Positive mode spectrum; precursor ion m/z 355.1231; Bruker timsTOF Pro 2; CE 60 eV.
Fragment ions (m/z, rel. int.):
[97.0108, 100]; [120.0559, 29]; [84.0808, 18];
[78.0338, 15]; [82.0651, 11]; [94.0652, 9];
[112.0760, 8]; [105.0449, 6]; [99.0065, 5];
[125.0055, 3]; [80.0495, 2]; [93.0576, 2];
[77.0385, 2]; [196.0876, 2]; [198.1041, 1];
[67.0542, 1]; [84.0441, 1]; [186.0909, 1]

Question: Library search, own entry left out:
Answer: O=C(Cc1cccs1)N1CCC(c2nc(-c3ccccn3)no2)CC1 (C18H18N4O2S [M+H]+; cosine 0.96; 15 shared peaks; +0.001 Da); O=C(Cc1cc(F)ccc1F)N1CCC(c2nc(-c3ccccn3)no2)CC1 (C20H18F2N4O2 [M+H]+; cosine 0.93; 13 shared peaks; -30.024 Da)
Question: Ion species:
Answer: [M+H]+
Question: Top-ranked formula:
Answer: C18H18N4O2S
Question: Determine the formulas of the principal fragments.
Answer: 120.0559 C6H6N3+; 112.0760 C6H10NO+; 105.0449 C6H5N2+; 97.0108 C5H5S+; 94.0652 C6H8N+; 84.0808 C5H10N+; 82.0651 C5H8N+; 78.0338 C5H4N+
Question: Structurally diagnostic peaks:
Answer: 84.0808 = tetrahydropyridinium (piperidine type)
Question: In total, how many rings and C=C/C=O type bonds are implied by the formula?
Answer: 12
Question: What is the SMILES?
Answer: O=C(Cc1ccsc1)N1CCC(c2nc(-c3ccccn3)no2)CC1
